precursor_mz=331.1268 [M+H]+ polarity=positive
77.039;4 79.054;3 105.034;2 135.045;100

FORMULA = C15H17F3N2O3
SMILES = CN(Cc1ccc2c(c1)OCO2)C(=O)C1CNCC1C(F)(F)F
NAME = (3S,4S)-N-[(1,3-dioxaindan-5-yl)methyl]-N-methyl-4-(trifluoromethyl)pyrrolidine-3-carboxamide
INSTRUMENT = Bruker timsTOF Pro 2
COLLISION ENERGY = 40 eV
CCS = 170.9
